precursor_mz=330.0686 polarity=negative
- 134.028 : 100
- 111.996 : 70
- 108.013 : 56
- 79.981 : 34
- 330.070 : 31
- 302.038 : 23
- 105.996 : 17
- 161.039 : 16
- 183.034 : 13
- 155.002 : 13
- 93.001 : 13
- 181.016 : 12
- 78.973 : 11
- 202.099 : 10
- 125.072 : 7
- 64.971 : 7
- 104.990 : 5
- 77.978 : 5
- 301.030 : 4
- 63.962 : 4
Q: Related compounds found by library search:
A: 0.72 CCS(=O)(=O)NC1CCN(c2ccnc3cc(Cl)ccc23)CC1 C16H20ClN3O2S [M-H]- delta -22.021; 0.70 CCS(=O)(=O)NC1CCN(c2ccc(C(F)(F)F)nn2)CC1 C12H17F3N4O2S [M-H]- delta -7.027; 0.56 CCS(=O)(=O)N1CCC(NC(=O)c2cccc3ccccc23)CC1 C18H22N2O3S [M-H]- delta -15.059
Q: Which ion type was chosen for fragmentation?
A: [M-H]-
Q: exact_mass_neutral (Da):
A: 331.0757
Q: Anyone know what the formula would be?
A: C13H18ClN3O3S
Q: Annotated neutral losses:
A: C2H4 (ethylene) to 302.038
Q: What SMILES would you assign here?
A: c1(Cl)cnccc1C(=O)N1CCC(NS(=O)(=O)CC)CC1
Q: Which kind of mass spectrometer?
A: Bruker timsTOF Pro 2
Q: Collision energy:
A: 40 eV
Q: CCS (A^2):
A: 176.6
